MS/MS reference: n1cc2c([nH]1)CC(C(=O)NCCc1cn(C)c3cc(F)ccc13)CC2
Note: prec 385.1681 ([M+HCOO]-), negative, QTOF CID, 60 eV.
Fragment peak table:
```text
119.0613/100
146.0716/8
147.0555/10
164.0819/35
```
